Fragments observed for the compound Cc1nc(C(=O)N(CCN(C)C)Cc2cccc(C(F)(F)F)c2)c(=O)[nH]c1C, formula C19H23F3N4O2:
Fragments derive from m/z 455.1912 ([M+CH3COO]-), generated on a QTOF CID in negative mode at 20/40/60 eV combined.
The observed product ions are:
> 123.057 | 7
> 137.071 | 6
> 145.026 | 3
> 305.079 | 5
> 324.094 | 3
> 350.111 | 26
> 395.169 | 100 "C19H22F3N4O2-"
